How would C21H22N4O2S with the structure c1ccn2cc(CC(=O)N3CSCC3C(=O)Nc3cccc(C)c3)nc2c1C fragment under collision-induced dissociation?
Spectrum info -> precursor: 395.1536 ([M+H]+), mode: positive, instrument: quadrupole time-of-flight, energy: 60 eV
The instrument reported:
strong, >30%:
145.0765 [C9H9N2+]
medium, 5-30%:
92.0497 [C6H6N+] 119.0608 [C7H7N2+] 173.0714 [C10H9N2O+]
weak, <5%:
88.0215 [C3H6NS+] 185.0714 [C11H9N2O+]
Ion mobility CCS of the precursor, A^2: 192.6
